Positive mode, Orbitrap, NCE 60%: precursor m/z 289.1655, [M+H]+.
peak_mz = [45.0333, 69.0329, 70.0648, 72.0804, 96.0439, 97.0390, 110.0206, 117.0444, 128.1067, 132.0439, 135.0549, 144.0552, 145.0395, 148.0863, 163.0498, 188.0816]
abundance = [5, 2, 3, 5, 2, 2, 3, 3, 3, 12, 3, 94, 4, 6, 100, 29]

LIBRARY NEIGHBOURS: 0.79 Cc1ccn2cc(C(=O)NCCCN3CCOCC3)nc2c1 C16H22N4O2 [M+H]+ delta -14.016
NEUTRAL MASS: 288.1586
CANDIDATE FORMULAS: C15H20N4O2 (-1.4 ppm), C10H20F4N4O (+3.1 ppm), C14H24O6 (+3.2 ppm); 10 CHNOPSFCl formulas within 5 ppm
FORMULA: C15H20N4O2
FRAGMENTS: 188.0816 C10H10N3O+; 148.0863 C8H10N3+; 144.0552 C8H6N3+; 72.0804 C4H10N+; 45.0333 C2H5O+
SMILES: n1c(C(=O)NCCN2CCOCC2C)cn2ccccc12
